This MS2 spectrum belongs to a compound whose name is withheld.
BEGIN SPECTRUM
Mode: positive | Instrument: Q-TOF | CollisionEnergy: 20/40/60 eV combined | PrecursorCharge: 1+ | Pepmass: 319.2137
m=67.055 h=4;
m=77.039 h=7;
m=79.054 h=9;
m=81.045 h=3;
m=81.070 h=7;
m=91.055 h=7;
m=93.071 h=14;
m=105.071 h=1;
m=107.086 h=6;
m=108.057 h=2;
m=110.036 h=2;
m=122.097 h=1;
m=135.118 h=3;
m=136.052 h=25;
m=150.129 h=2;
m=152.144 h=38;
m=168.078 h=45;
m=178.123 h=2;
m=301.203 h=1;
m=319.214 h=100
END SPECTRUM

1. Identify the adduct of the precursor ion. [M+H]+
2. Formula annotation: C17H26N4O2
3. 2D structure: COCCn1ccc(NC(=O)N2CCCC3(CC=CCC3)C2)n1
4. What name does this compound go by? N-[1-(2-methoxyethyl)-1H-pyrazol-3-yl]-2-azaspiro[5.5]undec-8-ene-2-carboxamide
